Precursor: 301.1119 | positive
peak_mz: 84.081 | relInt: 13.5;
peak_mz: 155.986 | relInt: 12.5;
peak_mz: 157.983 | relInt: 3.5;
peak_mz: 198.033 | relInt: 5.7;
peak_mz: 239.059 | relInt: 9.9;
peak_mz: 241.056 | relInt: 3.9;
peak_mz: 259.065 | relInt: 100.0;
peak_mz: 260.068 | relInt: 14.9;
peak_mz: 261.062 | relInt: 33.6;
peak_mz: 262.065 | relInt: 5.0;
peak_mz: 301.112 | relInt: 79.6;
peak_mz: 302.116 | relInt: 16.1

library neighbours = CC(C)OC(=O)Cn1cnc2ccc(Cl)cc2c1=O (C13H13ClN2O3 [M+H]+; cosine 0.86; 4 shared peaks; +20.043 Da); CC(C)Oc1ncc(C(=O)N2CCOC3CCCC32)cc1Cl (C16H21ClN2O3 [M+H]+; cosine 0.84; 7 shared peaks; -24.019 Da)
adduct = [M+H]+
formula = C14H18ClFN2O2
neutral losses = C3H6 (propene) to 259.065
smiles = c1c(C(=O)N2CCCC(F)C2)cnc(OC(C)C)c1Cl
instrument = Bruker timsTOF Pro 2
collision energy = 20 eV
ccs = 171.7
